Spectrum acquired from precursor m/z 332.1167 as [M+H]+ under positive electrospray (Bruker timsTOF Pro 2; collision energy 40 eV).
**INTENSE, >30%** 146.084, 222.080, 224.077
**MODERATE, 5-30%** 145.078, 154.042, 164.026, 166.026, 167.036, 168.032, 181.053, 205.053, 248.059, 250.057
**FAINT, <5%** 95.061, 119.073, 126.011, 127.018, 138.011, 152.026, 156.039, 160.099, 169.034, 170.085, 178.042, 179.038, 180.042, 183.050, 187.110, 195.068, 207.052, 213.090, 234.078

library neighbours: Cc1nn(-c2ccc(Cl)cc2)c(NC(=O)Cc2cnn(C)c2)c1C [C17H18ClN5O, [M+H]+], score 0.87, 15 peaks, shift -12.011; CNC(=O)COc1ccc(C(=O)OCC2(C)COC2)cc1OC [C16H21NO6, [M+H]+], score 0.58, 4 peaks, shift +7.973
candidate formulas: C17H18ClN3O2 (+2.0 ppm), C13H24Cl2FNO3 (-7.0 ppm), C18H13N5O2 (+7.5 ppm); 58 CHNOPSFCl formulas within 10 ppm
formula: C17H18ClN3O2
fragments: 248.059 C12H11ClN3O+; 222.080 C11H13ClN3+; 205.053 C11H10ClN2+; 95.061 C5H7N2+
smiles: C#CCOCCC(=O)Nc1c(C)c(C)nn1-c1ccc(Cl)cc1
